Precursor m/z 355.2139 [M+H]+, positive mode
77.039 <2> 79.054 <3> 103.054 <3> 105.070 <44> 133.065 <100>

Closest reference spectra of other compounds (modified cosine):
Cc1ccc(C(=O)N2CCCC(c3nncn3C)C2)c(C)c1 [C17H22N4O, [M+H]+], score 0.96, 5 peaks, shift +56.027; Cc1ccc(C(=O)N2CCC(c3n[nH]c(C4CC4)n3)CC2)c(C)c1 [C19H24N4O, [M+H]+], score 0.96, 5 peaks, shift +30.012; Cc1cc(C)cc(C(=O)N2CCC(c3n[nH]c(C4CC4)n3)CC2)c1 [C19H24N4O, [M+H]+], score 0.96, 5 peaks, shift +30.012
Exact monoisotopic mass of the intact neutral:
354.2056
Which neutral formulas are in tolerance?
C19H31ClN2O2 (-2.2 ppm), C20H26N4O2 (+3.0 ppm), C14H31FN4O3S (-9.8 ppm); 38 CHNOPSFCl formulas within 10 ppm
Proposed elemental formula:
C20H26N4O2
What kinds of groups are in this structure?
amide; methoxy; benzene ring; pyrrolidine
Proposed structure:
COCc1n[nH]c(C2CN(C(=O)c3c(C)cccc3C)CC2C2CC2)n1
MS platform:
Bruker timsTOF Pro 2
Energy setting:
40 eV
Collision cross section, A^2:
187.2
